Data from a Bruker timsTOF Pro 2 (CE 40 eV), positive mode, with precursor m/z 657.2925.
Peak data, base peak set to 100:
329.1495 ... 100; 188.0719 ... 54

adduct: [2M+H]+
formula: C18H20N2O4
smiles: C12CCC(C(C(=O)O)C1)N2C(=O)c1ccc2c(c1)CCC(=O)N2C
